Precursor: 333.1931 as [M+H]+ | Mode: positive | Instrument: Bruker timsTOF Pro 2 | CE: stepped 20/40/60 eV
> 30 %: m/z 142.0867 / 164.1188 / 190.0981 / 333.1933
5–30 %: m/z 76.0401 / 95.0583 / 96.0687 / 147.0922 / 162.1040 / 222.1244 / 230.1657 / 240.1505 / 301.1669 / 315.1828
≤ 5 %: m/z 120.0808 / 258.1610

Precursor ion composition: C17H25N4O3+
Formula: C17H24N4O3
What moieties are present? amide, methoxy, carbamate, pyridine, pyrrolidine
Putative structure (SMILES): COC(=O)NC1(C(=O)Nc2ccc(N3CCCC3)cn2)CCCC1
Molecule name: methyl N-(1-{[5-(pyrrolidin-1-yl)pyridin-2-yl]carbamoyl}cyclopentyl)carbamate
